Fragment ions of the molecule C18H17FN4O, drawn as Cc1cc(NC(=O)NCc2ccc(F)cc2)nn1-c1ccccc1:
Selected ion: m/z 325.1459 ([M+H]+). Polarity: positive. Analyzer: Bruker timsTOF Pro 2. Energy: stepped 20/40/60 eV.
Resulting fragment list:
large, >30%: 109.0451 / 325.1459 | medium, 5-30%: 83.0290 / 200.0824 / 282.1405 / 308.1194 | small, <5%: 174.1034 / 212.0820
